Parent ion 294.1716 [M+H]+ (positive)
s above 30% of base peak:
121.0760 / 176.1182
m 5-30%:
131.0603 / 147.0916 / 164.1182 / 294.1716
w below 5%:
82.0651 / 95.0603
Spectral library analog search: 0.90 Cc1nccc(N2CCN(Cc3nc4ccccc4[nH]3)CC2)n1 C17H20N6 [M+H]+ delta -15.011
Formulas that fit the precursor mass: C17H19N5 (+0.9 ppm), C14H28FNS2 (-1.4 ppm), C9H20F5N5 (+1.5 ppm), C9H23N7O2S (+3.2 ppm); 6 CHNOPSFCl formulas within 5 ppm
What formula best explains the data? C17H19N5
Likely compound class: Diazinanes / Piperazines
What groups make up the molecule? tertiary amine, benzene ring, pyridine, piperazine, imidazole
Proposed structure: c1ccc(N2CCN(Cc3nc4ccccc4[nH]3)CC2)nc1
MS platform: Orbitrap ID-X
Which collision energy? NCE 30
